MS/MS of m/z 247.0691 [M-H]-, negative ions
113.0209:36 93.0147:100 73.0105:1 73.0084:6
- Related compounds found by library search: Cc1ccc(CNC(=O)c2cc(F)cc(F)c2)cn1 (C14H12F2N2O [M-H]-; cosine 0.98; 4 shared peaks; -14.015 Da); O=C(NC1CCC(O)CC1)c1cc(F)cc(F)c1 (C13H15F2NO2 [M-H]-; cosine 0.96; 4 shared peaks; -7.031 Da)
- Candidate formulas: C8H16N4OS2 (-0.7 ppm), C13H10F2N2O (+1.0 ppm), C16H9FN2 (+5.6 ppm); 19 CHNOPSFCl formulas within 10 ppm
- What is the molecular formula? C13H10F2N2O
- Major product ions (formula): 113.0209 C6H3F2-, 93.0147 C6H2F-, 73.0084 C6H-
- To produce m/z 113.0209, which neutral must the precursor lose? C7H6N2O
- Degree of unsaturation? 9
- Identify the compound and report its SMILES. c1(C(=O)Nc2ccncc2C)c(F)cccc1F
- MS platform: Bruker timsTOF Pro 2
- Energy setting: 40 eV
- Collision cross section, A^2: 153.1
